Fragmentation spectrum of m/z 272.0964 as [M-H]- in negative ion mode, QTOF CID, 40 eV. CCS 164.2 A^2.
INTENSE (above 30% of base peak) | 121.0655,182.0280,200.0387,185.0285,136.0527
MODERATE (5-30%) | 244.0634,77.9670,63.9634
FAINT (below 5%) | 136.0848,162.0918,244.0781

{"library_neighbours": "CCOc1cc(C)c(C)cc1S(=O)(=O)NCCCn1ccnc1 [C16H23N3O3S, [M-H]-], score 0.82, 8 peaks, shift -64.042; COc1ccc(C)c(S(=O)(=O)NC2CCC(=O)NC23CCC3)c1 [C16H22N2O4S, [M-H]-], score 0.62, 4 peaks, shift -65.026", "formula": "C12H19NO4S", "fragments": "244.0634 C10H14NO4S-, 200.0387 C8H10NO3S-, 185.0285 C8H9O3S-, 182.0280 C8H8NO2S-, 121.0655 C8H9O-", "neutral_losses": "C2H4 (ethylene) to 244.0634", "rdbe": "4", "smiles": "CCOc1cc(C)c(C)cc1S(=O)(=O)NCCO"}
